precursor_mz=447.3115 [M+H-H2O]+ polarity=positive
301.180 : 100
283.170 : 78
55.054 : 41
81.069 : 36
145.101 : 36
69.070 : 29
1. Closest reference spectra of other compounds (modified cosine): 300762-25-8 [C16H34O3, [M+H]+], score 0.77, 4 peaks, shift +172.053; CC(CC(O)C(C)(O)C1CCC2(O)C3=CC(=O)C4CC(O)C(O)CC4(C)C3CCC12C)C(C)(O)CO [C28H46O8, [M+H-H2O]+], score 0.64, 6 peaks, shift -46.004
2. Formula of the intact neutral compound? C27H44O6
3. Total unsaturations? 6
4. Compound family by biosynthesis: Terpenoids > Steroids
5. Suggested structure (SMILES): CC(C)CCC(O)C(C)(O)C1CCC2(O)C3=CC(=O)C4CC(O)C(O)CC4(C)C3CCC12C
6. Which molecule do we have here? Ponasterone A
7. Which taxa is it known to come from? Taxus cuspidata, Taxus brevifolia, Pteridium aquilinum and 5 more
8. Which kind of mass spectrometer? Orbitrap ID-X
9. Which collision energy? NCE 60%
